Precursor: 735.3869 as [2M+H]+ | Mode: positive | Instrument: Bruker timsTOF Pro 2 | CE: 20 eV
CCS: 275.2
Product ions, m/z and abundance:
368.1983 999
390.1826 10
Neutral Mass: 367.1896
Formula: C21H25N3O3
